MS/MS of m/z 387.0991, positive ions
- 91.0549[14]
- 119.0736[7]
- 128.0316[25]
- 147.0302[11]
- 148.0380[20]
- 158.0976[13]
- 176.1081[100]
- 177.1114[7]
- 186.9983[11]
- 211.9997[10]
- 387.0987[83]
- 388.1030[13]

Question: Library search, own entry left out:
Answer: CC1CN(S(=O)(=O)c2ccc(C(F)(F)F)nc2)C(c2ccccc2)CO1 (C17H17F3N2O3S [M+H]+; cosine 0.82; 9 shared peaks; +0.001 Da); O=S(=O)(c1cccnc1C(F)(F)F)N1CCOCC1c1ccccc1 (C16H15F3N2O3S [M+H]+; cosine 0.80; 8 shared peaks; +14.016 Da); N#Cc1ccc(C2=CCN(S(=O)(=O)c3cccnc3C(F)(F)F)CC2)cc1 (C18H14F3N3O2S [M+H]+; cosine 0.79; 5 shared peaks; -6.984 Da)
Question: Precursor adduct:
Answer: [M+H]+
Question: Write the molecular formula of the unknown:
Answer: C17H17F3N2O3S
Question: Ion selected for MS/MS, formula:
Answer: C17H18F3N2O3S+
Question: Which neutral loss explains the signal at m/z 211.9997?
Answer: C11H13NO
Question: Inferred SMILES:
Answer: CC1CN(S(=O)(=O)c2cccnc2C(F)(F)F)C(c2ccccc2)CO1
Question: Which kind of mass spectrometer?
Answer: Bruker timsTOF Pro 2
Question: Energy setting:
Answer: 20/40/60 eV combined
Question: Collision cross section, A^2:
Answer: 174.3
